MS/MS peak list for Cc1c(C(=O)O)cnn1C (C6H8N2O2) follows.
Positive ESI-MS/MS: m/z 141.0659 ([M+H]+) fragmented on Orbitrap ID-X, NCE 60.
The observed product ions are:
low abundance (up to 5%)	53.0384, 55.0414, 67.0288, 68.0492, 70.0648
less abundant (5 to 30%)	41.0259, 41.0385, 54.0336, 81.0444, 82.0522, 95.0601, 97.0757, 123.0550, 141.0657
abundant (over 30%)	42.0337, 56.0493
